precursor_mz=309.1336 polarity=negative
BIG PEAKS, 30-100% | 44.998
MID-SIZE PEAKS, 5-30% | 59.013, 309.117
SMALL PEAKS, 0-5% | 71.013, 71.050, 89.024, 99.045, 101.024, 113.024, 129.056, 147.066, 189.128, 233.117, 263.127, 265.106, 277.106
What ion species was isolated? [M+HCOO]-. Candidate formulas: C9H21N4O3P (+1.0 ppm), C16H21FS (+2.3 ppm), C15H20O4 (-2.9 ppm); 6 CHNOPSFCl formulas within 5 ppm. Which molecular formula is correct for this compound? C15H20O4. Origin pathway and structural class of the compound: Terpenoids > Sesquiterpenoids. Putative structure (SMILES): C=C1CC2OC(=O)C(=C)C2C(O)C=C(C)CCC1O. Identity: tatridin B. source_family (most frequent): Asteraceae. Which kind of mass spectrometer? Orbitrap ID-X. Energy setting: stepped or merged NCE 20/30/60.
